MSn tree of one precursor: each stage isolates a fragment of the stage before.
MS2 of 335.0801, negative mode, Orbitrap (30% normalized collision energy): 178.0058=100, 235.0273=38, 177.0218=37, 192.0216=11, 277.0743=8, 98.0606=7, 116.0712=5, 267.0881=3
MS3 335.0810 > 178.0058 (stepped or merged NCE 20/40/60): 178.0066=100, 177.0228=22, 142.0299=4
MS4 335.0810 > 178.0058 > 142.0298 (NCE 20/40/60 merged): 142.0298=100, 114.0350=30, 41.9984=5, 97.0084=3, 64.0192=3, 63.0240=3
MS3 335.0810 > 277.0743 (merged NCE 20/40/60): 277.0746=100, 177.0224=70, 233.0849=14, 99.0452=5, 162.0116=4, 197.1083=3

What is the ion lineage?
C16H16ClN2O4- -(C7H11NO3)-> C9H5ClNO- -(ClH)-> C9H4NO-
C16H16ClN2O4- -(C2H2O2)-> C14H14ClN2O2-
1. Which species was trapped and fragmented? [M-H]-
2. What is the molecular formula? C16H17ClN2O4
3. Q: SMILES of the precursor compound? O=C(O)CCCCNC(=O)COc1ccc(Cl)c2cccnc12
